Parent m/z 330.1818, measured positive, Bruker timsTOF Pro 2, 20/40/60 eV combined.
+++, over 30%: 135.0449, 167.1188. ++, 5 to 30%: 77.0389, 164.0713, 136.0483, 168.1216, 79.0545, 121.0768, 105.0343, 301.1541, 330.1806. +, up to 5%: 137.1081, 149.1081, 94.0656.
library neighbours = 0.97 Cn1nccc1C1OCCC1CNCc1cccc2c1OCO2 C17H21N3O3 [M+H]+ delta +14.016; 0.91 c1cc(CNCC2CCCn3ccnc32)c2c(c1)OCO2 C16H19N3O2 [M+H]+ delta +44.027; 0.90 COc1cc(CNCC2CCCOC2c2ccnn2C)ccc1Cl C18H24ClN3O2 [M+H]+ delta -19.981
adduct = [M+H]+
formula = C18H23N3O3
fragments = 167.1188 C9H15N2O+; 164.0713 C9H10NO2+; 135.0449 C8H7O2+; 79.0545 C6H7+; 77.0389 C6H5+
smiles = CCn1nccc1C1OCCC1CNCc1cccc2c1OCO2
